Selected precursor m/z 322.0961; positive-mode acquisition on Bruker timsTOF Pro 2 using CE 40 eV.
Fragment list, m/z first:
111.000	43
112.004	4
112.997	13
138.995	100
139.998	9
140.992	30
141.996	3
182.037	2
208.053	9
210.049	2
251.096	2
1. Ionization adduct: [M+H-NH3]+
2. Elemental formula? C15H19ClN4O3
3. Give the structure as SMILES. CC(C(=O)NC(N)=O)N1CCN(C(=O)c2cccc(Cl)c2)CC1
